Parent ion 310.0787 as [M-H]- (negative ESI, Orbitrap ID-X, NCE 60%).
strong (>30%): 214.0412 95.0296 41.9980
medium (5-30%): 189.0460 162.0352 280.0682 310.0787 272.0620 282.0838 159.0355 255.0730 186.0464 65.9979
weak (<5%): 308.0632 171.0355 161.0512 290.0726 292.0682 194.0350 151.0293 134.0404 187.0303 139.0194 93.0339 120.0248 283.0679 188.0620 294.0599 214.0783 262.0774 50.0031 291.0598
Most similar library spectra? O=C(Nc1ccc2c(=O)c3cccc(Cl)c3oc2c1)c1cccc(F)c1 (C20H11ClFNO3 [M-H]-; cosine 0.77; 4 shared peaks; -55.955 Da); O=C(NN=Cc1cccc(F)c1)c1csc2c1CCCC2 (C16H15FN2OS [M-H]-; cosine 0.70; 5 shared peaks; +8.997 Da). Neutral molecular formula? C17H11F2N3O. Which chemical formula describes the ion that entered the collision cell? C17H10F2N3O-. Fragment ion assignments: 282.0838 C16H10F2N3-; 272.0620 C17H7FN3-; 186.0464 C10H5FN3-; 95.0296 C6H4F-; 41.9980 CNO-. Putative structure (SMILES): O=C(Nc1cnc(-c2ccc(F)cc2)nc1)c1ccc(F)cc1.
